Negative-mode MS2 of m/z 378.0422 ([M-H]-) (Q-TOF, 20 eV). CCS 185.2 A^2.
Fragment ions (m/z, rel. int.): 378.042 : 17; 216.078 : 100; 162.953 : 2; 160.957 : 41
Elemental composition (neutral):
C17H15Cl2N3O3
Exercise: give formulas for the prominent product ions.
216.078 C11H10N3O2-, 160.957 C6H3Cl2O-
Proper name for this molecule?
4-[2-(2,3-dichlorophenoxy)propanoyl]-8-methyl-1H,2H,3H,4H-pyrido[2,3-b]pyrazin-2-one
Canonical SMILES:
Cc1ccnc2c1NC(=O)CN2C(=O)C(C)Oc1cccc(Cl)c1Cl
